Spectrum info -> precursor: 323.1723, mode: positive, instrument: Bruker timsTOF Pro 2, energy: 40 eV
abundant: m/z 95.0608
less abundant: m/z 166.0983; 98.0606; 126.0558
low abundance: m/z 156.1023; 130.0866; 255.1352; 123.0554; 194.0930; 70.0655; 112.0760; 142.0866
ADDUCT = [M+H]+
FORMULA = C15H22N4O4
SMILES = CC(C(=O)N(C)CC(=O)N1CCC(C(=O)O)CC1)n1cccn1
